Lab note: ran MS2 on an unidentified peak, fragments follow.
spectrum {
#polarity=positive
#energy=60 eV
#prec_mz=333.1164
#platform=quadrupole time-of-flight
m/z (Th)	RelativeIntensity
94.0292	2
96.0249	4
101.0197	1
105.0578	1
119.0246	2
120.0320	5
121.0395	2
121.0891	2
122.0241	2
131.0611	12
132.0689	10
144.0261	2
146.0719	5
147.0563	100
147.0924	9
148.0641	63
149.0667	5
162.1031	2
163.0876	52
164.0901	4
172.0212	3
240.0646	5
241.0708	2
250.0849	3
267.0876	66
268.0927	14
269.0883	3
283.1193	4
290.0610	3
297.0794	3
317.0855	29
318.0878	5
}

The [M+H]+ assignment implies a neutral mass of 333.1164 - 1.0073 = 332.1091 Da.
Accurate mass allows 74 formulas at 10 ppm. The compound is C16H14F2N4O2 (+1.9 ppm, 11 rings plus double bonds).
Main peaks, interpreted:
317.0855 C15H11F2N4O2+, loss of CH4
290.0610 C13H8F2N4O2+, loss of C3H7
283.1193 C15H15N4O2+, loss of CF2
267.0876 C14H11N4O2+, loss of C2H4F2
96.0249 C5H3FN+, loss of C11H12FN3O2
Result: 5-{5-[2-(difluoromethoxy)pyridin-4-yl]-1,2,4-oxadiazol-3-yl}-2-(propan-2-yl)pyridine | C16H14F2N4O2 | CC(C)c1ccc(-c2noc(-c3ccnc(OC(F)F)c3)n2)cn1
